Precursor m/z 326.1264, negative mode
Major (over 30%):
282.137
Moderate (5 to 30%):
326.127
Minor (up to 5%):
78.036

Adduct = [M-H]-
Neutral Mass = 327.1331
Formula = C16H17N5O3
Groups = carboxylic acid; amide; pyridine; piperidine; pyrimidine
Smiles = O=C(NC1CCCN(c2ncccn2)C1)c1ccc(C(=O)O)nc1
Instrument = Bruker timsTOF Pro 2
Collision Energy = 20 eV
Ccs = 181.3
